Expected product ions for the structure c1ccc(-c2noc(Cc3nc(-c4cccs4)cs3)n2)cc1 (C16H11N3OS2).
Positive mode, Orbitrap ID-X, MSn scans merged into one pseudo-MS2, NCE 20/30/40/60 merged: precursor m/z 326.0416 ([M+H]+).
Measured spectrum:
strong (>30%): 96.0027 139.9748 179.9935 [C8H6NS2+]
medium (5-30%): 69.9871 94.9949 97.0106 119.0602 [C7H7N2+] 207.9885
weak (<5%): 44.9793 51.0229 68.9793 [C3HS+] 70.9949 77.0384 [C6H5+] 95.0490 136.0215 152.9826 326.0405 [C16H12N3OS2+]
